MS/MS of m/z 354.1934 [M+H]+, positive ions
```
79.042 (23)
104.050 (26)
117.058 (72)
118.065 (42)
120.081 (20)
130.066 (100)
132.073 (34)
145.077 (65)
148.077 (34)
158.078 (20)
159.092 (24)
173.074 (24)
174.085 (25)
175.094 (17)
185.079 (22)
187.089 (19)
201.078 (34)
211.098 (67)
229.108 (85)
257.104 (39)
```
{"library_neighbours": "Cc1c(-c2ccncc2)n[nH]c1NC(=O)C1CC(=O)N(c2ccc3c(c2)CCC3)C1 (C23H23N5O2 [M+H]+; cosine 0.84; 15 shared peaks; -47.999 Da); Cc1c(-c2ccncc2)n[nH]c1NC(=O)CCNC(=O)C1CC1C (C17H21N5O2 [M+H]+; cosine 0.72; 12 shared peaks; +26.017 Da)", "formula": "C19H23N5O2", "rdbe": "11", "smiles": "Cc1c(-c2ccncc2)n[nH]c1NC(=O)C1CC(=O)N(C2CCCC2)C1", "instrument": "Bruker timsTOF Pro 2", "collision_energy": "60 eV", "ccs": "195.6"}
